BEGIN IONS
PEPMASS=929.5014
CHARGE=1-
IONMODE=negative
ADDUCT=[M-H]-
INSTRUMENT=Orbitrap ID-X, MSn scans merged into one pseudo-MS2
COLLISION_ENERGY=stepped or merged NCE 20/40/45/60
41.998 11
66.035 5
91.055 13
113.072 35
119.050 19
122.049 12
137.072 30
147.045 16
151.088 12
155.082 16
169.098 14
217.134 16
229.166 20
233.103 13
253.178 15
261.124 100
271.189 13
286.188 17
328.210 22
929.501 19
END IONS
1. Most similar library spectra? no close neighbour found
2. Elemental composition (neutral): C46H66N12O9
3. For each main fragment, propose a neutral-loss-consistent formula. 261.124 C14H17N2O3-; 253.178 C11H21N6O-; 217.134 C13H17N2O-; 147.045 C9H7O2-; 119.050 C8H7O-
4. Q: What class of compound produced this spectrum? Amino acids, peptides, and analogues
5. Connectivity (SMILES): C(c1ccc(O)cc1)C(NC(=O)C(NC(=O)C(N)CCCN=C(N)N)C(C)C)C(=O)NC(C(=O)NC(Cc1cnc[nH]1)C(=O)N1CCCC1C(=O)NC(Cc1ccccc1)C(=O)O)C(C)CC
6. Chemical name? Angiotensin iii
